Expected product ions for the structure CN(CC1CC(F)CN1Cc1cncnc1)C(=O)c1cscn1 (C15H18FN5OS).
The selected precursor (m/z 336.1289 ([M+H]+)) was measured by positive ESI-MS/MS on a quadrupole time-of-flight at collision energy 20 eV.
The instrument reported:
Strong (> 30 %): 194.1091 [C10H13FN3+] / 336.1296 [C15H19FN5OS+]
Medium (5–30 %): 80.0501 / 242.0763 [C10H13FN3OS+]
Weak (≤ 5 %): 143.0276 [C5H7N2OS+] / 174.1029 [C10H12N3+] / 222.0702 [C10H12N3OS+]
